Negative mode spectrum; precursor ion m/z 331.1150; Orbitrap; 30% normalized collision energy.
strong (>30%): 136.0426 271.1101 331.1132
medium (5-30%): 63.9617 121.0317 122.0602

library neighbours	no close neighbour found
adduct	[M-H]-
formula	C14H24N2O3S2
fragments	271.1101 C12H19N2O3S-; 136.0426 C4H10NO2S-; 122.0602 C7H8NO-; 121.0317 C4H9O2S-; 63.9617 O2S-
groups	tertiary amine, sulfonamide, thioether, furan
smiles	CC(C)CS(=O)(=O)NCC(c1ccoc1)N1CCSCC1
